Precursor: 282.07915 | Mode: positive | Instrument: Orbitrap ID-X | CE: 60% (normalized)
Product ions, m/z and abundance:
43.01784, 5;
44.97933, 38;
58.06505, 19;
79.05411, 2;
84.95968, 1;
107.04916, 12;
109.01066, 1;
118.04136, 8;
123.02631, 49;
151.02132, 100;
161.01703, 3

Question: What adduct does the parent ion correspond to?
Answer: [M+H]+
Question: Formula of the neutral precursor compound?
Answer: C13H15NO4S
Question: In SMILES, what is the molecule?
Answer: CC(C)(NC(=O)C1CSc2ccccc2O1)C(=O)O
